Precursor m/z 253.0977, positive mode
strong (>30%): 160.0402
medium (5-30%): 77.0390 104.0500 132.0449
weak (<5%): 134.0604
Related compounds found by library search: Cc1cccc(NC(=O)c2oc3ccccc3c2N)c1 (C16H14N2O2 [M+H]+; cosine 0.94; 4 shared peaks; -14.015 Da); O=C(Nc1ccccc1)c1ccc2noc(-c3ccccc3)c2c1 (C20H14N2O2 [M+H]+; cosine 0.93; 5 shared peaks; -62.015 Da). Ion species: [M+H]+. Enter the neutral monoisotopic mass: 252.0899. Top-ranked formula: C15H12N2O2. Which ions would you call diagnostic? 77.0390 = phenyl. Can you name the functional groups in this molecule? amide, benzene ring, furan. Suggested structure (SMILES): Nc1c(C(=O)Nc2ccccc2)oc2ccccc12. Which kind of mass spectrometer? Bruker timsTOF Pro 2. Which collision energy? 20/40/60 eV combined. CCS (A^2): 155.6.
